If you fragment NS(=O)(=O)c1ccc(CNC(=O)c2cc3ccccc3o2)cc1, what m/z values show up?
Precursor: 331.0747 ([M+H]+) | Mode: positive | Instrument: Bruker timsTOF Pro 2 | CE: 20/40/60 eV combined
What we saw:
77.0393 10 C6H5+
89.0392 11 C7H5+
106.0657 56 C7H8N+
107.0498 18
130.0659 9 C9H8N+
145.0292 59 C9H5O2+
156.9871 10
170.0275 8 C7H8NO2S+
207.0810 4
250.0867 100 C16H12NO2+
266.0820 46
331.0756 18 C16H15N2O4S+
Collision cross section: 182.6
